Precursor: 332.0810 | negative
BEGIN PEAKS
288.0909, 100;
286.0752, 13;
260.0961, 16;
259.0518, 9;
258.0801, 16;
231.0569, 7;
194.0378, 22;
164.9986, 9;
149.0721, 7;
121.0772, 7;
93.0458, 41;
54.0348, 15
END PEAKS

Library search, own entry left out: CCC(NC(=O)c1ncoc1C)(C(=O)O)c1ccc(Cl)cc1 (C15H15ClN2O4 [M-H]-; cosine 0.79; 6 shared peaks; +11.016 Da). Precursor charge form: [M-H]-. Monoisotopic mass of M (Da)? 333.0880. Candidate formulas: C16H16ClN3O3 (+0.8 ppm), C9H16ClN9OS (-1.3 ppm), C12H17FN3O5P (-2.1 ppm), C14H12FN5O4 (+2.8 ppm), C8H14F3N5O6 (-4.0 ppm); 35 CHNOPSFCl formulas within 5 ppm. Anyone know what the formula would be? C16H16ClN3O3. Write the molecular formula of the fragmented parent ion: C16H15ClN3O3-. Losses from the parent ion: CO2 (carbon dioxide) to 288.0909. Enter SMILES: CCC(NC(=O)c1ccnc(C)n1)(C(=O)O)c1ccc(Cl)cc1. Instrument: Orbitrap ID-X, MSn scans merged into one pseudo-MS2. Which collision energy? merged NCE 15/20/40/60.
